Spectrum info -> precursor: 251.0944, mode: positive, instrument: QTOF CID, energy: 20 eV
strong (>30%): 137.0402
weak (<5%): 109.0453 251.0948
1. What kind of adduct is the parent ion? [M+H]+
2. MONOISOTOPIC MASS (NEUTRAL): 250.0866
3. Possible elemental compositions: C11H11FN4O2 (+2.1 ppm), C11H19FOS2 (+4.0 ppm), C10H16ClFN2O2 (-5.2 ppm), C14H18S2 (+8.5 ppm); 18 CHNOPSFCl formulas within 10 ppm
4. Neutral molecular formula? C11H11FN4O2
5. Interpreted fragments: 137.0402 C8H6FO+; 109.0453 C7H6F+
6. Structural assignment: COc1nc(NC(=O)c2cc(C)cc(F)c2)n[nH]1
